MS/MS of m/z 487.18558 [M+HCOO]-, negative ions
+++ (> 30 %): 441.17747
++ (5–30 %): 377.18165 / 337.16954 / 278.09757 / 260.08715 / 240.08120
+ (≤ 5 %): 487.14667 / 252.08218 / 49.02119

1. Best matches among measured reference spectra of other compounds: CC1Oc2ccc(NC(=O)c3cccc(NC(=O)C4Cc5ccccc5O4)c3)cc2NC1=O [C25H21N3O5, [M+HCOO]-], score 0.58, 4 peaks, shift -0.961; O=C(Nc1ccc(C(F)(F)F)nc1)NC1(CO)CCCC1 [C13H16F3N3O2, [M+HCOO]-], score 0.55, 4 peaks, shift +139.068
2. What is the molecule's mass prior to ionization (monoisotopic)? 442.1868
3. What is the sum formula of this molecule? C25H25F3N2O2
4. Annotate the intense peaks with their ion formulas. 441.17747 C25H24F3N2O2-, 377.18165 C24H23F2N2-, 260.08715 C18H11FN-
5. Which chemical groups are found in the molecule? carboxylic acid, tertiary amine, benzene ring, indole, aryl fluoride
6. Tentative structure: c1cccc2c3c([nH]c12)C(c1c(F)cc(C=CC(=O)O)cc1F)N(CC(C)(C)F)C(C)C3
7. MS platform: Orbitrap ID-X, MSn scans merged into one pseudo-MS2
8. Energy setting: stepped or merged NCE 15/20/40/60
